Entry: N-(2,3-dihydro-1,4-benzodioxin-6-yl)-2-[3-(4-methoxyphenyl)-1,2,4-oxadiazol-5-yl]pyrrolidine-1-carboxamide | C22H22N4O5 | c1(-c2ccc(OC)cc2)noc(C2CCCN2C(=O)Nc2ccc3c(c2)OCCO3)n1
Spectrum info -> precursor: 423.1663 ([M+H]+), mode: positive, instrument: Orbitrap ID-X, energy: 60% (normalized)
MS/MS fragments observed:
70.0648 100 "C4H8N+", 147.0549 13 "C8H7N2O+", 175.0501 13 "C9H7N2O2+"
